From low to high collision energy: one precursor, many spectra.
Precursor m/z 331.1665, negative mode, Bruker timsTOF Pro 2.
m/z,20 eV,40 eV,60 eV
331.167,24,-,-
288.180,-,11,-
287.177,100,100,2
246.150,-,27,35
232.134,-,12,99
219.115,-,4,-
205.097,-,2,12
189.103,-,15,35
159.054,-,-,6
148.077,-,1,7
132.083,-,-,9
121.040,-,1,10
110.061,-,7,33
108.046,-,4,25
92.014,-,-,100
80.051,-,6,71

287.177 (C17H23N2O2-) dominates at low energy and 92.014 (C5H2NO-) at high energy.
Question: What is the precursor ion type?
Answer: [M-H]-
Question: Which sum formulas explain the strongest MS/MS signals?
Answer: 287.177 C17H23N2O2-, 205.097 C11H13N2O2-, 189.103 C11H13N2O-, 121.040 C6H5N2O-, 110.061 C6H8NO-, 108.046 C6H6NO-, 92.014 C5H2NO-, 80.051 C5H6N-
Question: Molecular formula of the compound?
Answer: C18H24N2O4
Question: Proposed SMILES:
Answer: Cn1c(C(=O)O)ccc1C(=O)N1CC2(CCOCC2)C2CCCC21
